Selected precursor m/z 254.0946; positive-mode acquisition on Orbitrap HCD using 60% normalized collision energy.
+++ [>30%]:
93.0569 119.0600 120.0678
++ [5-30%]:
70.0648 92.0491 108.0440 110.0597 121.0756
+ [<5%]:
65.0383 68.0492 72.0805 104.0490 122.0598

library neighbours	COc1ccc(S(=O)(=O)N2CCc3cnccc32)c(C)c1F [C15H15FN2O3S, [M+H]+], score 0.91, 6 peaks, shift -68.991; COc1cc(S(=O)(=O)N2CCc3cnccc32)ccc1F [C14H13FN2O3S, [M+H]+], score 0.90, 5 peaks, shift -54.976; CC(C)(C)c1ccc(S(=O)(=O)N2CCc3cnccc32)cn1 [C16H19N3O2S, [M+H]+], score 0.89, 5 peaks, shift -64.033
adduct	[M+H]+
formula	C11H15N3O2S
fragments	120.0678 C7H8N2+; 119.0600 C7H7N2+; 93.0569 C6H7N+
groups	sulfonamide; pyridine; pyrrolidine
smiles	O=S(=O)(N1CCCC1)N1CCc2cccnc21
name	1-{1H,2H,3H-pyrrolo[2,3-b]pyridine-1-sulfonyl}pyrrolidine
